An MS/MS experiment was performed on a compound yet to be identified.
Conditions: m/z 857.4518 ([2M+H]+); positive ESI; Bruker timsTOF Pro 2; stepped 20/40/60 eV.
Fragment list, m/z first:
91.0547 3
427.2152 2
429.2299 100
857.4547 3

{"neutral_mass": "428.2212", "precursor_ion": "C52H57N8O4+", "fragments": "429.2299 C26H29N4O2+", "diagnostic_ions": "91.0547 = benzyl/tropylium", "formula": "C26H28N4O2", "rdbe": "15", "groups": "amide, tertiary amine, benzene ring, pyrrolidine, pyrimidine", "smiles": "O=C(c1ccc2c(=O)n3c(nc2c1)CCC3)N1CCC2(CCN(Cc3ccccc3)C2)C1"}
